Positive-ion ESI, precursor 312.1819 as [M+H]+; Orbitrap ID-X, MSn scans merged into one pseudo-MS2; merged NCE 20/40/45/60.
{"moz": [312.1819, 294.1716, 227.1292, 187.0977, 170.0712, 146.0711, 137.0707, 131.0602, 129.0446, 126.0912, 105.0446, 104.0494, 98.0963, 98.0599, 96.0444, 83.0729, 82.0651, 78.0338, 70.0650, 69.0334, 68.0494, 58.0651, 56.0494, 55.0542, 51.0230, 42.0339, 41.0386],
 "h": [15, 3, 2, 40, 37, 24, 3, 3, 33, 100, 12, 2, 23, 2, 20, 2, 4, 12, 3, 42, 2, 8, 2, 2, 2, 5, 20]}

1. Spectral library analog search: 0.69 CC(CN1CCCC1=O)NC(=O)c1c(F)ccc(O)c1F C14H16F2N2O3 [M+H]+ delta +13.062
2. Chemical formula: C17H21N5O
3. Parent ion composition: C17H22N5O+
4. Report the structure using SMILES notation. Cc1nc(NC(C)CN2CCCC2=O)cc(-c2ccccn2)n1
